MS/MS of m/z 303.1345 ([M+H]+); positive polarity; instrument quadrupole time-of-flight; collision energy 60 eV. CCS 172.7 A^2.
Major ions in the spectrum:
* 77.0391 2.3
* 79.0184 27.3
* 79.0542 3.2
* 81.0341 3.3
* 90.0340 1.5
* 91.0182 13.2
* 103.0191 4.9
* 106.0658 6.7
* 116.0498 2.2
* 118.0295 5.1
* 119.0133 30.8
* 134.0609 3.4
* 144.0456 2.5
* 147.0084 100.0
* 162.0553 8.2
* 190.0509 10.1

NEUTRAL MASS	302.1267
FORMULA	C16H18N2O4
GROUPS	amide; lactam; alcohol; benzene ring; piperidine
NAME	rac-7-[(1R,6R)-6-hydroxy-3-azabicyclo[4.1.0]heptane-3-carbonyl]-2,3,4,5-tetrahydro-1,4-benzoxazepin-5-one
SMILES	O=C1NCCOc2ccc(C(=O)N3CCC4(O)CC4C3)cc21
